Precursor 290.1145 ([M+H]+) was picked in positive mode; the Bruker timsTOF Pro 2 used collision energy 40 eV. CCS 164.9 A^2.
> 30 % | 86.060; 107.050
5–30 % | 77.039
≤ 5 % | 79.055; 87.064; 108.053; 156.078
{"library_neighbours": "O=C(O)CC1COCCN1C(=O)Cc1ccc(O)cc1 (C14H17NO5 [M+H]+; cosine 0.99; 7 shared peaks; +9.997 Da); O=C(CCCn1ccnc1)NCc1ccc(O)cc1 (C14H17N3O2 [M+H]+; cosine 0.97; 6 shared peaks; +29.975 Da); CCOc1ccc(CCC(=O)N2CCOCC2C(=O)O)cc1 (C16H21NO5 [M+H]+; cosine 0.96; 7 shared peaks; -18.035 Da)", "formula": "C14H15N3O4", "fragments": "107.050 C7H7O+, 86.060 C4H8NO+, 79.055 C6H7+, 77.039 C6H5+", "groups": "amide, phenol, benzene ring, morpholine", "smiles": "O=C(Cc1cccc(O)c1)N1CCOCC1c1ncon1"}
